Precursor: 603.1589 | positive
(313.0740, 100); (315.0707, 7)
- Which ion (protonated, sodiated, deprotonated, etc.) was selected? [2M+Na]+
- Which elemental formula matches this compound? C13H14N4O2S
- MS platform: Bruker timsTOF Pro 2
- Collision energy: stepped 20/40/60 eV
- Collision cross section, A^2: 259.4
